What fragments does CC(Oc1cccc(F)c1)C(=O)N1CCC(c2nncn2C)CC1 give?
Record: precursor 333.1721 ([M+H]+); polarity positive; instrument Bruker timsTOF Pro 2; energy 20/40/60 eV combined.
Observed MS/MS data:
82.0653 66 C5H8N+
84.0565 33 C3H6N3+
91.0551 22
95.0298 40 C6H4F+
96.0816 28 C6H10N+
109.0456 59 C7H6F+
110.0721 392
111.0614 28 C7H8F+
124.0881 24
139.0562 104 C8H8FO+
149.0403 21 C9H6FO+
150.1035 86
165.1147 60
167.1300 445
221.1402 392 C11H17N4O+
315.1614 52 C17H20FN4O+
333.1720 999 C17H22FN4O2+
CCS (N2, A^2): 172.4
